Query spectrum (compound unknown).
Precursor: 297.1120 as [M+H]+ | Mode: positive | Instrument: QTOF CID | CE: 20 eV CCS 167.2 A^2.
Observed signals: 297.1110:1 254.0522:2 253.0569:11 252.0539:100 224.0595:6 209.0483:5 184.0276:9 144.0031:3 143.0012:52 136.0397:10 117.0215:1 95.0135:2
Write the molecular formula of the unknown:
C13H17ClN4O2
What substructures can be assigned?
amide; tertiary amine; furan; pyrazole; aryl chloride
Assigned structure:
CN(C)C(CNC(=O)c1c(Cl)cnn1C)c1ccco1
Any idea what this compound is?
4-chloro-N-[2-(dimethylamino)-2-(furan-2-yl)ethyl]-1-methyl-1H-pyrazole-5-carboxamide
